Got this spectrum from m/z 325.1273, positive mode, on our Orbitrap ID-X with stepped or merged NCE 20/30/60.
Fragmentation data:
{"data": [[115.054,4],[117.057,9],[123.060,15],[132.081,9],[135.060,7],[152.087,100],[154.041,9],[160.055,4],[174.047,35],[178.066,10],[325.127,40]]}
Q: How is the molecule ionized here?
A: [M+H]+
Q: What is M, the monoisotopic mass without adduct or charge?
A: 324.1198
Q: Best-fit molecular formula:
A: C15H15F3N4O
Q: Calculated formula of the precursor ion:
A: C15H16F3N4O+
Q: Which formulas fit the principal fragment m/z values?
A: 174.047 C6H6F2N3O+, 152.087 C9H11FN+, 123.060 C8H8F+
Q: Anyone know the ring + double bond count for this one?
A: 9
Q: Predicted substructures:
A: urea, benzene ring, pyrazole, aryl fluoride
Q: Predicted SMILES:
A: O=C(Nc1ccn(CC(F)F)n1)N1CCc2cc(F)ccc2C1
